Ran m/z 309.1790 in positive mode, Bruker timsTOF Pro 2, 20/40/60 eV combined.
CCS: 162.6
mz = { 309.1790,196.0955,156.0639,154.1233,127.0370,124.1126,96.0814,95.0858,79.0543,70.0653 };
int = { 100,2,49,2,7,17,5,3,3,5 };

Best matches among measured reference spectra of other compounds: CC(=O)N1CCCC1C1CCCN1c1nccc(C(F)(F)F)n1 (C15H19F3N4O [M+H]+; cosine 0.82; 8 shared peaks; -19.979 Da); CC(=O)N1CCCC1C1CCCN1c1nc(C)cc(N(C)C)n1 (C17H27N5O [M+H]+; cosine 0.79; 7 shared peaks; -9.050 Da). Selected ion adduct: [M+H]+. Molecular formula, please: C14H23F3N2O2. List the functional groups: amide; tertiary amine; pyrrolidine; trifluoromethyl. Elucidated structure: CC(=O)N1CCCC1C1CCCN1CCOCC(F)(F)F.
